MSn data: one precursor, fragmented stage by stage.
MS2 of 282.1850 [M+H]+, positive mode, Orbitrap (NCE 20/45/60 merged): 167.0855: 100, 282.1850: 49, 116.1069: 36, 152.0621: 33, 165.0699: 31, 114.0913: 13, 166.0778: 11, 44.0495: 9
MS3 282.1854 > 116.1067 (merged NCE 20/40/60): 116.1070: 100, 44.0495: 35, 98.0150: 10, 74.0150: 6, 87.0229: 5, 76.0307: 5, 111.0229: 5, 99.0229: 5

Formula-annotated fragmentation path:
C19H24NO+ -(C13H10)-> C6H14NO+
Composition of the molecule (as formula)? C19H23NO
Predicted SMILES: c1cccc(C(OC2CCN(C)CC2)c2ccccc2)c1
What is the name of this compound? diphenylpyraline
